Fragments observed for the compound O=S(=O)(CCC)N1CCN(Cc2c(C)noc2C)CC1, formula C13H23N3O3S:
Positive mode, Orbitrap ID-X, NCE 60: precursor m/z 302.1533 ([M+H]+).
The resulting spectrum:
strong (>30%): 68.0496
medium (5-30%): 110.0604 43.0180
weak (<5%): 86.0841 85.0762 83.0606
